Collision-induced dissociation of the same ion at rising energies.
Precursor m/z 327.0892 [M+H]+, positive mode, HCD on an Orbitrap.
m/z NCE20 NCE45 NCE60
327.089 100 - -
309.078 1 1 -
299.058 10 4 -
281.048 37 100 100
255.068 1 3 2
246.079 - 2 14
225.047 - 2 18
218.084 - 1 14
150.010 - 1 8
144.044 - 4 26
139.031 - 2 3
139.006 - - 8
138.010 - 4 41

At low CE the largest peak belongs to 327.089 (C18H16ClN2O2+); by high CE, 281.048 (C16H10ClN2O+) is largest.
{"fragments": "299.058 C16H12ClN2O2+; 281.048 C16H10ClN2O+; 246.079 C16H10N2O+; 218.084 C15H10N2+", "formula": "C18H15ClN2O2", "smiles": "c1ccccc1-c1nn(-c2ccc(Cl)cc2)cc1C(=O)OCC"}
